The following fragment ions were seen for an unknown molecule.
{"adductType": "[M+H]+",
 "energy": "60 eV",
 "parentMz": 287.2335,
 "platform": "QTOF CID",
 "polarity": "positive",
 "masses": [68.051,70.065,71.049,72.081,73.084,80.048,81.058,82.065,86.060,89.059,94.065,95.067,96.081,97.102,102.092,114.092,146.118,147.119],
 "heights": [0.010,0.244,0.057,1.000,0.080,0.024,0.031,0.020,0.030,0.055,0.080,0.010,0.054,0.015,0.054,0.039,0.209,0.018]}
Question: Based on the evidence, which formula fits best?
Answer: C15H30N2O3
Question: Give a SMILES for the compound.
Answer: COCC(O)CN(C)C(C)C(=O)NC1CCC(C)CC1
